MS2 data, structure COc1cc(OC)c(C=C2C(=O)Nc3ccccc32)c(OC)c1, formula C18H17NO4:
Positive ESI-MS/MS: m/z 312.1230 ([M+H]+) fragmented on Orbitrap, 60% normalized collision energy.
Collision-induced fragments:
strong (>30%): 130.0651 158.0601 [C10H8NO+] 236.0713 [C15H10NO2+]
medium (5-30%): 208.0763 250.0870 [C16H12NO2+] 264.0664 [C16H10NO3+] 266.0822 [C16H12NO3+] 280.0981 [C17H14NO3+]
